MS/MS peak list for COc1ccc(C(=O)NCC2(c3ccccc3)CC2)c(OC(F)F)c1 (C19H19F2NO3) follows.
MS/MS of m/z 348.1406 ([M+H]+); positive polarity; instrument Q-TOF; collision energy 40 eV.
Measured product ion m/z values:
DOMINANT (30-100%): 151.0394 [C8H7O3+] 153.0351 [C8H6FO2+] 201.0365 [C9H7F2O3+] | INTERMEDIATE (5-30%): 91.0545 [C7H7+] 95.0295 103.0547 [C8H7+] 131.0860 [C10H11+] 158.0964 [C11H12N+] | MINOR (0-5%): 77.0386 [C6H5+] 110.0164 116.0628 129.0705 [C7H10FO+]
Ion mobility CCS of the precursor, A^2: 177.7
